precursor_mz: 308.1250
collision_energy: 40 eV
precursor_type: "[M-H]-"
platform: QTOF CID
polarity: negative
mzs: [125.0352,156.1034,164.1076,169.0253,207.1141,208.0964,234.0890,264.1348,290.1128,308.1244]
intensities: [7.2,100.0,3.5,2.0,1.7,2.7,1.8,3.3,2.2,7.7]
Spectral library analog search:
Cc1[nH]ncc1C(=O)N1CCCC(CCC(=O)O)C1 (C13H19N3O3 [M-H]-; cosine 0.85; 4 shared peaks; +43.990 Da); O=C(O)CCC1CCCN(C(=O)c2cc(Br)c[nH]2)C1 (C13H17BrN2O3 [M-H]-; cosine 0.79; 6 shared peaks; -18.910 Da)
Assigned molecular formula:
C14H19N3O5
Report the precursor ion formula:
C14H18N3O5-
Major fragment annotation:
264.1348 C13H18N3O3-; 156.1034 C8H14NO2-; 125.0352 C5H5N2O2-
What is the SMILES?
Cn1c(=O)[nH]cc(C(=O)N2CCCC(CCC(=O)O)C2)c1=O
